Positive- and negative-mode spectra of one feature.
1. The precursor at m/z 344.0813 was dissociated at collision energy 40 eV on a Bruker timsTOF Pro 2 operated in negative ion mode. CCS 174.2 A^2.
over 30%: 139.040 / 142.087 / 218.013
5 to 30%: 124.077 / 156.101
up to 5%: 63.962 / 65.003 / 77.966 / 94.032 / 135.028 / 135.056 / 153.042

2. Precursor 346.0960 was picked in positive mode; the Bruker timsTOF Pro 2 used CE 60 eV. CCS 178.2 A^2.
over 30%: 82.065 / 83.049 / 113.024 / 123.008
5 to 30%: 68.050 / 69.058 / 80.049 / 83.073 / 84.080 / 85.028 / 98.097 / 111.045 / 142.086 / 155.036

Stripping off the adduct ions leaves 345.0886 from 344.0813 as [M-H]-; 345.0887 from 346.0960 as [M+H]+.
Q: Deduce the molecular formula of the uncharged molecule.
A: C14H19NO7S
Q: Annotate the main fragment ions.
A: from the [M+H]+ precursor, 123.008 C6H3O3+, 85.028 C4H5O2+, 83.049 C5H7O+, 82.065 C5H8N+, 68.050 C4H6N+
Q: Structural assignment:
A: COC(=O)c1cc(S(=O)(=O)N2CCC(CC(=O)O)CC2)oc1C
